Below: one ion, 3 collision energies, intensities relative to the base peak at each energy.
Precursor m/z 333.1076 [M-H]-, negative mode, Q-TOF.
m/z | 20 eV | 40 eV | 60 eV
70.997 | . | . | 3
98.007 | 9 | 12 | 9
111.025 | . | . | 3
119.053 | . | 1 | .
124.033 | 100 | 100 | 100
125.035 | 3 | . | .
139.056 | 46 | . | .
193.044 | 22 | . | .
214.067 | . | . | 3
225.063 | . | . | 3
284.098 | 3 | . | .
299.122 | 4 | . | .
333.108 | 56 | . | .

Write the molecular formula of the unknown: C17H19FN2O2S. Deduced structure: COc1ccc(CC(=O)NC(c2nc(C)cs2)C2CC2)cc1F.
